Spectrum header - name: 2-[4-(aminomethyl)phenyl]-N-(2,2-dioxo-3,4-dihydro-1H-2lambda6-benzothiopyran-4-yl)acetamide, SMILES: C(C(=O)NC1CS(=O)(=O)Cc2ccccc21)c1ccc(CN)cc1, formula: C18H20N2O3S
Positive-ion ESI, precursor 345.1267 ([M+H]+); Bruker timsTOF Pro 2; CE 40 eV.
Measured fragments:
Big peaks [30-100%]: 105.071,117.071,131.050
Mid-size peaks [5-30%]: 103.055,115.055,181.033
Small peaks [0-5%]: 77.039,79.055
